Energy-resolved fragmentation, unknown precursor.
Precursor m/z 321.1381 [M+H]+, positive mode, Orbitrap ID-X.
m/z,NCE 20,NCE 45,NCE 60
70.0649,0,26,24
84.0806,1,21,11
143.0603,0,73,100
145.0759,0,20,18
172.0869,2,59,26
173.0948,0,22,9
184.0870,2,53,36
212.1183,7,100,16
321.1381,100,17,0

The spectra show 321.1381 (C15H21N4O2S+) as the strongest signal at low energy, with 143.0603 (C9H7N2+) taking its place at high energy.
{"fragments": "212.1183 C13H14N3+; 184.0870 C11H10N3+; 173.0948 C10H11N3+; 172.0869 C10H10N3+; 145.0759 C9H9N2+; 143.0603 C9H7N2+; 84.0806 C5H10N+; 70.0649 C4H8N+", "formula": "C15H20N4O2S", "smiles": "Cc1nc2ccccc2nc1N1CCC(N(C)S(C)(=O)=O)C1"}
